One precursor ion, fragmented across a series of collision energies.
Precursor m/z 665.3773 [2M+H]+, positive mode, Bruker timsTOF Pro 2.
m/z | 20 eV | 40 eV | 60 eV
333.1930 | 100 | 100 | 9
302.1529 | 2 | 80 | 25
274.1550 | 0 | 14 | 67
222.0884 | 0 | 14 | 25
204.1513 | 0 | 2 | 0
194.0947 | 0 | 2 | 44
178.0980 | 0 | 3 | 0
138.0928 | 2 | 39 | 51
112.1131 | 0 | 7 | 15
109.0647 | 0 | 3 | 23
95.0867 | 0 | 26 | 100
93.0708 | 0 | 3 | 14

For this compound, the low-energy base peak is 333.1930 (C17H25N4O3+) and the high-energy base peak is 95.0867 (C7H11+).
FRAGMENTS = 333.1930 C17H25N4O3+, 222.0884 C10H12N3O3+, 138.0928 C8H12NO+, 112.1131 C7H14N+, 109.0647 C7H9O+, 95.0867 C7H11+, 93.0708 C7H9+
FORMULA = C17H24N4O3
SMILES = CN1C(=O)COC(C(=O)N2CCC3(CCC3)C2)C1c1cnn(C)c1
NAME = (5S,6R)-6-{6-azaspiro[3.4]octane-6-carbonyl}-4-methyl-5-(1-methyl-1H-pyrazol-4-yl)morpholin-3-one
